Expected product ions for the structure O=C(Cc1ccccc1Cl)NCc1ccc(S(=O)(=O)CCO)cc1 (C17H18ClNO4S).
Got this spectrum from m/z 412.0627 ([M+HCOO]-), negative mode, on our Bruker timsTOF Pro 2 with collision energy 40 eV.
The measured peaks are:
strong (>30%): 210.0232 [C9H8NO3S-] 125.0165 [C7H6Cl-]
medium (5-30%): 63.9615 [O2S-]
weak (<5%): 336.0486 [C16H15ClNO3S-] 131.0392 [C8H5NO-]
